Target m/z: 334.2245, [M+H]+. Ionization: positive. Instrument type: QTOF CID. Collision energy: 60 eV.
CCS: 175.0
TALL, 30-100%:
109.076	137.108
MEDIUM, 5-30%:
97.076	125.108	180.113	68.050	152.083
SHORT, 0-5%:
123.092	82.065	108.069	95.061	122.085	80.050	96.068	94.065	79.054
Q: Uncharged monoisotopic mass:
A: 333.2165
Q: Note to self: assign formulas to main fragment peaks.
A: 180.113 C9H14N3O+; 137.108 C8H13N2+; 125.108 C7H13N2+; 109.076 C6H9N2+; 97.076 C5H9N2+
Q: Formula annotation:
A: C17H27N5O2
Q: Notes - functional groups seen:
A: urea, pyrazole
Q: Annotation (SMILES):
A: CCc1noc(CC)c1CNC(=O)NCc1c(C)nn(CC)c1C
Q: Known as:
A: 3-[(3,5-diethyl-1,2-oxazol-4-yl)methyl]-1-[(1-ethyl-3,5-dimethyl-1H-pyrazol-4-yl)methyl]urea
